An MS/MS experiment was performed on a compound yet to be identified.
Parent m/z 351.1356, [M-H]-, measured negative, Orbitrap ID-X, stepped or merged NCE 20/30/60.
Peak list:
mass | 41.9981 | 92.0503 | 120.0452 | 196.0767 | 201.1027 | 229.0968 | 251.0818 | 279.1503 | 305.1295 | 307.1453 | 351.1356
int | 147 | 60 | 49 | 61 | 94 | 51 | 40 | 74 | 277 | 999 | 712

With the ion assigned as [M-H]-, the free molecule has mass 351.1356 + 1.0073 = 352.1429.
My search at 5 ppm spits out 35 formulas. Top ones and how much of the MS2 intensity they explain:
C20H20N2O4 +1.6 ppm, 97%
C10H18F2N8O4 +2.8 ppm, 100%
C12H24N4O6S +3.5 ppm, 100%
Result: C20H20N2O4 (+1.6 ppm, RDBE 12). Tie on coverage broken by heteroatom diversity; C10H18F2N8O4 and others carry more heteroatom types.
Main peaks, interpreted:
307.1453 C19H19N2O2-, loss of carbon dioxide (CO2)
305.1295 C19H17N2O2-, loss of formic acid (or H2O + CO) (CH2O2)
279.1503 C18H19N2O-, loss of C2O3
201.1027 C12H13N2O-, loss of C8H6O3
41.9981 CNO-, loss of C19H19NO3; cyanate
Substructure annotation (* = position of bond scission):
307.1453 *c1cccc(C(=O)Nc2cccc(C(=O)N3CCCCC3)c2)c1
305.1295 *c1cccc(C(=O)Nc2cccc(C(=O)N3CCCCC3)c2)c1
201.1027 *Nc1cccc(C(=O)N2CCCCC2)c1
Identified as O=C(O)c1cccc(C(=O)Nc2cccc(C(=O)N3CCCCC3)c2)c1 (molecular formula C20H20N2O4).
